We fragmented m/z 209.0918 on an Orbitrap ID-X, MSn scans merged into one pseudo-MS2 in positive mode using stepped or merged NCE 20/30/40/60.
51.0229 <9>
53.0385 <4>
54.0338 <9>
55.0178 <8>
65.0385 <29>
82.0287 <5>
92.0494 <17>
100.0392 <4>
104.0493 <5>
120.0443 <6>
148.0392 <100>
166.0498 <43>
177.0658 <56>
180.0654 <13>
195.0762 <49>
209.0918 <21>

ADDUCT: [M+H]+
CANDIDATE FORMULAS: C8H14F2N2S (-0.3 ppm), C10H12N2O3 (-1.3 ppm), C5H13ClN6O (+2.8 ppm)
FORMULA: C10H12N2O3
SMILES: COC(=O)c1c[nH]c2c(c1=O)CNCC2
